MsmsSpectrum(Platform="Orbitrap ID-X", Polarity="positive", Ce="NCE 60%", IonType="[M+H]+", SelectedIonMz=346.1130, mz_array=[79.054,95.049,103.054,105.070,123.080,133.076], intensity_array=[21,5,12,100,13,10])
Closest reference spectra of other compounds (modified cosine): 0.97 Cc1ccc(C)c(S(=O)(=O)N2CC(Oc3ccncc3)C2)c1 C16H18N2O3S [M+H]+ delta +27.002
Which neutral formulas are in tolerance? C10H15F4N5O4 (-0.8 ppm), C17H22Cl2FNO (-1.5 ppm), C15H23NO4S2 (-3.3 ppm); 39 CHNOPSFCl formulas within 5 ppm
Which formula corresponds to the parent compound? C15H23NO4S2
Which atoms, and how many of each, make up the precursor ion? C15H24NO4S2+
Inferred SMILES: C(C)(C)CS(=O)(=O)C1CN(S(=O)(=O)c2cc(C)ccc2C)C1
